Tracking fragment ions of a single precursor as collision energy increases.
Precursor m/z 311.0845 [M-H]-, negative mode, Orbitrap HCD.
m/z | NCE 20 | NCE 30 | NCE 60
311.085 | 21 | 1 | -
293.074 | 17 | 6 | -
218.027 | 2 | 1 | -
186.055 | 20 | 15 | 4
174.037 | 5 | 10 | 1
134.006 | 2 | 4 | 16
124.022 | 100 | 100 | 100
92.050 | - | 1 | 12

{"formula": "C17H16N2O2S", "smiles": "O=C(CC1CSc2ccccc2NC1=O)Nc1ccccc1"}
